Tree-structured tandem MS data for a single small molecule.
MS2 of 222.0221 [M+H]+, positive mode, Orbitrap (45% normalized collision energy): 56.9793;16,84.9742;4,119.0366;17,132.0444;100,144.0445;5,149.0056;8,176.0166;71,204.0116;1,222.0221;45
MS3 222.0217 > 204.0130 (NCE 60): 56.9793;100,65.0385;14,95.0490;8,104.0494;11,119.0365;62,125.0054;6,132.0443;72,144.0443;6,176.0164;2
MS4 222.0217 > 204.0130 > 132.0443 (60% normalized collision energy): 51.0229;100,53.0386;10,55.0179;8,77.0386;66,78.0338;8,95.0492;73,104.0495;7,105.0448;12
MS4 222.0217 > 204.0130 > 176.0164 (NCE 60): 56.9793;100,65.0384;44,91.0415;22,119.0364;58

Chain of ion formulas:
C10H8NO3S+ -(H2O)-> C10H6NO2S+ -(CO)-> C9H6NOS+
{"formula": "C10H7NO3S", "smiles": "O=C(O)c1csc(-c2ccc(O)cc2)n1"}
